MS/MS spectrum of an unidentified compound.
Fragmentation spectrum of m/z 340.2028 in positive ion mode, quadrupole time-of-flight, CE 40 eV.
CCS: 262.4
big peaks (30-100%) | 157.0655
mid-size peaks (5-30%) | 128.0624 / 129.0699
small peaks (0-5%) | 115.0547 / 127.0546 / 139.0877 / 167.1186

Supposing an [M+H]+ ion, M works out to 340.2028 - 1.0073 = 339.1955 Da.
10 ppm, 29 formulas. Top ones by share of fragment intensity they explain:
C11H27FN7O2P +2.2 ppm, 88%
C20H25N3O2 +2.5 ppm, 100%
C10H23F2N9O2 +3.7 ppm, 97%
C15H26ClN7 +5.0 ppm, 95%
C13H22FN9O +7.0 ppm, 100%
Fragment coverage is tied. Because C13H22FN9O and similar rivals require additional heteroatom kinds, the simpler C20H25N3O2 is chosen (+2.5 ppm; RDBE 10).
Given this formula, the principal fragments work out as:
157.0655 C11H9O+, loss of C9H17N3O
129.0699 C10H9+, loss of C10H17N3O2
128.0624 C10H8+, loss of C10H18N3O2
The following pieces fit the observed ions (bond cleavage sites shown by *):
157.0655 *C(c1ccccc1)c1ccco1
Output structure O=C(NC(c1ccccc1)c1ccco1)N1CCC(N2CCCC2)C1, formula C20H25N3O2.
